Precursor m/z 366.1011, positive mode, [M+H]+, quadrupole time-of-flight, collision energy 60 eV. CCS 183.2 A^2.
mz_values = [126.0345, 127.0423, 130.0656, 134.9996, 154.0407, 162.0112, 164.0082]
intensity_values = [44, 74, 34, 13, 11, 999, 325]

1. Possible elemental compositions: C13H15F4N5OS (+1.3 ppm), C20H16ClN3O2 (+2.0 ppm), C12H26Cl2NO5P (+3.4 ppm), C16H20N3O3PS (-6.8 ppm), C13H21ClN3O5P (+8.5 ppm); 114 CHNOPSFCl formulas within 10 ppm
2. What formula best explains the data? C20H16ClN3O2
3. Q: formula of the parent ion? C20H17ClN3O2+
4. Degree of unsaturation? 14
5. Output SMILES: NC(=O)C1Cc2ccccc2CN1C(=O)c1ccc2ccc(Cl)cc2n1
